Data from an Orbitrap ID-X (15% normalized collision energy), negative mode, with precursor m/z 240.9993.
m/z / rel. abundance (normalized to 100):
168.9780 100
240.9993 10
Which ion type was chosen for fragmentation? [M-H]-. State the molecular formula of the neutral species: C7H6ClF3N2O2. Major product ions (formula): 168.9780 C4HClF3N2-. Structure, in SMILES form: O=C(O)CCn1cc(Cl)c(C(F)(F)F)n1.
